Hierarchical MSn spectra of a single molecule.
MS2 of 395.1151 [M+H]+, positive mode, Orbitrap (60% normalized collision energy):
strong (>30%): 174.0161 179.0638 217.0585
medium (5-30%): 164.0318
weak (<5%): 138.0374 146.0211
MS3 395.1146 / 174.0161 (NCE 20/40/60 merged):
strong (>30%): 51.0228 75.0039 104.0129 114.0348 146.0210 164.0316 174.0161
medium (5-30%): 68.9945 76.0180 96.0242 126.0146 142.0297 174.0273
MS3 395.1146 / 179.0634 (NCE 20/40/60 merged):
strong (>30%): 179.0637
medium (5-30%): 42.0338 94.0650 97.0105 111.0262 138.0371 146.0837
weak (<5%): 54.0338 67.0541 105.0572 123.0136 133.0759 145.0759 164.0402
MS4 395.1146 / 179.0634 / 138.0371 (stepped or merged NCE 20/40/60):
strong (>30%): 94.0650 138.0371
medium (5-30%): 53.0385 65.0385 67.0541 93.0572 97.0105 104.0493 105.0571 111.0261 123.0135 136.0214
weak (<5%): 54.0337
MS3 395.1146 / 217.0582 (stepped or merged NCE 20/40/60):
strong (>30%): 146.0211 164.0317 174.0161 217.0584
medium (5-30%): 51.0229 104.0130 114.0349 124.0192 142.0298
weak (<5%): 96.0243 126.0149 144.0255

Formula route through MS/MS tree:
C18H18F3N4OS+, minus C11H15N3S gives C7H3F3NO+
C18H18F3N4OS+, minus C9H7F3N2O gives C9H11N2S+, minus C2H3N gives C7H8NS+
C18H18F3N4OS+, minus C9H10N2S gives C9H8F3N2O+
formula	C18H17F3N4OS
smiles	Cc1nn(CCNC(=O)c2ccc(C(F)(F)F)nc2)c(C)c1-c1ccsc1
